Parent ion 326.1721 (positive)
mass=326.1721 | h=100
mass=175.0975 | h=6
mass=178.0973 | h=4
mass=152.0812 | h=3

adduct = [M+H]+
formula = C16H19N7O
rdbe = 11
groups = methoxy, piperazine, pyrimidine
smiles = COc1cc(N2CCN(c3ncnc4cc(C)[nH]c34)CC2)ncn1
instrument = Orbitrap ID-X
collision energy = NCE 20%
